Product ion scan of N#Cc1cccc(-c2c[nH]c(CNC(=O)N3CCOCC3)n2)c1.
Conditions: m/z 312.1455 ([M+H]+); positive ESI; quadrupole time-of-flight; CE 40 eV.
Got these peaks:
pk 182.072 100
pk 128.050 6
pk 88.077 5
pk 155.061 4
pk 142.053 2
Ion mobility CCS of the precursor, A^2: 183.9
